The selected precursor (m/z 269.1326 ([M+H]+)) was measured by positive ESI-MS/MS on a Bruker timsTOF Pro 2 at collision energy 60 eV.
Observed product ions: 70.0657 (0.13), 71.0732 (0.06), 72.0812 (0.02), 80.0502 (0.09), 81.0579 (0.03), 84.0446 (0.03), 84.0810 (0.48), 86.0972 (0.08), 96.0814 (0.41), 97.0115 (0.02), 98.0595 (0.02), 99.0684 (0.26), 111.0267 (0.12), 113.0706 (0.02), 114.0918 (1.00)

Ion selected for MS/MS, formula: C13H21N2O2S+. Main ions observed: 114.0918 C6H12NO+, 96.0814 C6H10N+, 84.0810 C5H10N+. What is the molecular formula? C13H20N2O2S. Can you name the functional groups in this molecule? amide, tertiary amine, morpholine, thiophene. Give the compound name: 2-(2-methylmorpholin-4-yl)-N-[2-(thiophen-2-yl)ethyl]acetamide. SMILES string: C(CNC(=O)CN1CCOC(C)C1)c1cccs1.
